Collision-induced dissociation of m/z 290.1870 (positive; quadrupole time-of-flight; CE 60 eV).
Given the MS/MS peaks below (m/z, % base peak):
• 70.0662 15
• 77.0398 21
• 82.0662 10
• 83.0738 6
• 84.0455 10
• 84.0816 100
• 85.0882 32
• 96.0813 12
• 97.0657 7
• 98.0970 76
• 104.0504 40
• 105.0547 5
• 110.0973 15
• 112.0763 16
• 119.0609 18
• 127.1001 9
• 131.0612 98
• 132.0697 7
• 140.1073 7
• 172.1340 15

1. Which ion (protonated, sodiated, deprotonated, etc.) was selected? [M+H]+
2. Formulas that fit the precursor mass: C16H23N3O2 (+2.4 ppm), C11H23F4N3O (+6.9 ppm), C9H20FN9O (+7.7 ppm), C13H27N3O2S (-9.2 ppm); 9 CHNOPSFCl formulas within 10 ppm
3. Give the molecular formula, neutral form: C16H23N3O2
4. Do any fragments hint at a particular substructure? 77.0398 = phenyl
5. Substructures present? methoxy, tertiary amine, benzene ring, morpholine, imidazole
6. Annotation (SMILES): COCC1CN(Cc2nc3ccccc3[nH]2)CC(C)(C)O1
